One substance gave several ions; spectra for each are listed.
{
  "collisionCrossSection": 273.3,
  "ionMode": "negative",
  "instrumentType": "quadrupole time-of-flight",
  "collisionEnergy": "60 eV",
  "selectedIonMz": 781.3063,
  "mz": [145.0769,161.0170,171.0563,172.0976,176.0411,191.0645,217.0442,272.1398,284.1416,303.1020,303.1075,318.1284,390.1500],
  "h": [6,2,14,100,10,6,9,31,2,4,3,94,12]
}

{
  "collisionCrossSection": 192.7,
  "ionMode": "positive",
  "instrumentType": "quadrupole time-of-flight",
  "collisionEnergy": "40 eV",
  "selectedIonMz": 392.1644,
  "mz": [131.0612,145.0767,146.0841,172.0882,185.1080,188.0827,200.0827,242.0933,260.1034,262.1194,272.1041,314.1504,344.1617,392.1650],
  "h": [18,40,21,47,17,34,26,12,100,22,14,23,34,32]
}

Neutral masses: 391.1568 from 781.3063 as [2M-H]-; 391.1571 from 392.1644 as [M+H]+.
formula	C19H25N3O4S
fragments	from the [M+H]+ precursor, 344.1617 C18H22N3O4+, 314.1504 C17H20N3O3+, 260.1034 C13H14N3O3+, 200.0827 C11H10N3O+, 145.0767 C9H9N2+
smiles	CSCc1nc2ccccc2n1CC(=O)N(CCC(=O)O)C1CCOCC1
name	3-(2-{2-[(methylsulfanyl)methyl]-1H-1,3-benzodiazol-1-yl}-N-(oxan-4-yl)acetamido)propanoic acid
